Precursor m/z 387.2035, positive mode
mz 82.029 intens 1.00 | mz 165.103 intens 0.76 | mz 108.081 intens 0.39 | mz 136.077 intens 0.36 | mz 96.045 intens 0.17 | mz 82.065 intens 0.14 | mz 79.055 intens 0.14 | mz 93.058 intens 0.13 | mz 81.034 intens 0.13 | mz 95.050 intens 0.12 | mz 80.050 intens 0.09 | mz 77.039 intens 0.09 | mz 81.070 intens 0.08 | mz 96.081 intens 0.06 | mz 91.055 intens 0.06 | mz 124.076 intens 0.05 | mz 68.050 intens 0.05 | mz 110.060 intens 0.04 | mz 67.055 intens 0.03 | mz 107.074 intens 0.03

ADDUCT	[M+H]+
FORMULA	C20H26N4O4
FRAGMENTS	165.103 C9H13N2O+, 136.077 C8H10NO+, 108.081 C7H10N+, 96.045 C5H6NO+, 93.058 C6H7N+, 82.065 C5H8N+, 82.029 C4H4NO+, 79.055 C6H7+
DIAGNOSTIC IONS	77.039 = phenyl
SMILES	COc1ccccc1N(CCC(N)=O)C(=O)CN1CCCC1c1cc(C)no1
INSTRUMENT	Bruker timsTOF Pro 2
COLLISION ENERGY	60 eV
CCS	188.7
